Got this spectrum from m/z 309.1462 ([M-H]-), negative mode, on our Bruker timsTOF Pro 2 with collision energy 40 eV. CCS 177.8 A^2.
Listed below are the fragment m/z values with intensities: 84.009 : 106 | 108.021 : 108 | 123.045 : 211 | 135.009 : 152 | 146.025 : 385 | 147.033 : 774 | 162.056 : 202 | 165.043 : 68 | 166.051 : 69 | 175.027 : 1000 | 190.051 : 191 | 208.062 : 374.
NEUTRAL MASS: 310.1529
PRECURSOR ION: C15H21N2O5-
FRAGMENTS: 208.062 C10H10NO4-, 190.051 C10H8NO3-, 166.051 C8H8NO3-, 162.056 C9H8NO2-, 147.033 C8H5NO2-, 146.025 C8H4NO2-, 123.045 C7H7O2-, 84.009 C3H2NO2-
FORMULA: C15H22N2O5
RDBE: 6
GROUPS: amide, alcohol, methoxy, benzene ring
SMILES: COc1ccc(C(=O)NCC(O)C(N)=O)c(OCC(C)C)c1
